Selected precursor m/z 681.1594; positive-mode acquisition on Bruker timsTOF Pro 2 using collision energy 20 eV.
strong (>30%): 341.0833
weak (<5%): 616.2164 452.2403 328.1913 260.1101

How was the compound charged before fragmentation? [2M+H]+
Candidate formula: C14H17ClN4O2S
Give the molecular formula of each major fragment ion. 341.0833 C14H18ClN4O2S+
Rings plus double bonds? 8
